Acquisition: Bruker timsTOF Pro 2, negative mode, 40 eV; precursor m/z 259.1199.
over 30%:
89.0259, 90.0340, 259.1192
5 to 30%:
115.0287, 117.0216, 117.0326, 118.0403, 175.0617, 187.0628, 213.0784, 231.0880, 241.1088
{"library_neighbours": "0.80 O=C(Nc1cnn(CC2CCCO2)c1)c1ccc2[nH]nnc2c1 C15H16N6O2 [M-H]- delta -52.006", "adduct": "[M-H]-", "candidate_formulas": "C13H16N4O2 (-0.6 ppm), C8H17ClN8 (+2.7 ppm), C7H18F2N4O4 (-9.4 ppm), C9H12N10 (+9.7 ppm), C13H21FO2S (+9.8 ppm); 14 CHNOPSFCl formulas within 10 ppm", "formula": "C13H16N4O2", "smiles": "CCC1(O)CCN(C(=O)c2ccc3[nH]nnc3c2)C1"}
